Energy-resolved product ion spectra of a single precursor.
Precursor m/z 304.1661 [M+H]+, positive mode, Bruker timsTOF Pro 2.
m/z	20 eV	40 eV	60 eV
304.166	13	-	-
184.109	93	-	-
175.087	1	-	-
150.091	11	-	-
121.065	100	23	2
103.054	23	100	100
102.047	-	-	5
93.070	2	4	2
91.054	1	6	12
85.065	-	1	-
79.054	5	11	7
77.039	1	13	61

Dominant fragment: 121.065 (C8H9O+) at low energy, 103.054 (C8H7+) at high energy.
1. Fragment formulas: 184.109 C8H14N3O2+, 150.091 C9H12NO+, 121.065 C8H9O+, 103.054 C8H7+, 91.054 C7H7+, 79.054 C6H7+, 77.039 C6H5+
2. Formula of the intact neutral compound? C16H21N3O3
3. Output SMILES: OCC(NCc1noc(C2CCOCC2)n1)c1ccccc1
